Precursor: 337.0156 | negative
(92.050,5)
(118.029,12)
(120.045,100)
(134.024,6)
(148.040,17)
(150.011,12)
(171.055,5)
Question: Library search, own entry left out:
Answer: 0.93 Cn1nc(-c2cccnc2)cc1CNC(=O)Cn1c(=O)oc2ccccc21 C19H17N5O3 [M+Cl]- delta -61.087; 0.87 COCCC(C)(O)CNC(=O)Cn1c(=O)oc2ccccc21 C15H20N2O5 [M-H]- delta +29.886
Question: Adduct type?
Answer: [M+Cl]-
Question: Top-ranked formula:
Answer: C15H11ClN2O3
Question: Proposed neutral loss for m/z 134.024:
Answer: C8H7Cl2NO
Question: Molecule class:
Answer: Organoheterocyclic compounds > Benzoxazoles
Question: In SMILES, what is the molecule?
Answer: O=C(Cn1c(=O)oc2ccccc21)Nc1ccc(Cl)cc1
Question: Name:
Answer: N-(4-Chloro-phenyl)-2-(2-oxo-benzooxazol-3-yl)-acetamide
Question: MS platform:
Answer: Orbitrap ID-X
Question: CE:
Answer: NCE 60
